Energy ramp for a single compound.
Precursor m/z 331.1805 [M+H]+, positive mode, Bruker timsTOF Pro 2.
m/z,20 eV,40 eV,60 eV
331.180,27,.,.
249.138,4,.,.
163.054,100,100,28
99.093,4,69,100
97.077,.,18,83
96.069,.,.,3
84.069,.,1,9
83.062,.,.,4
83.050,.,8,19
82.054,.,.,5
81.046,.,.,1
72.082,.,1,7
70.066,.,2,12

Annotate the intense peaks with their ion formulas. 99.093 C5H11N2+, 97.077 C5H9N2+, 83.050 C5H7O+, 70.066 C4H8N+. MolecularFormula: C14H26N4O3S. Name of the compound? 1-(2-methylcyclopropanecarbonyl)-4-[(4-methylpiperazin-1-yl)sulfonyl]piperazine. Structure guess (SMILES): CC1CC1C(=O)N1CCN(S(=O)(=O)N2CCN(C)CC2)CC1.
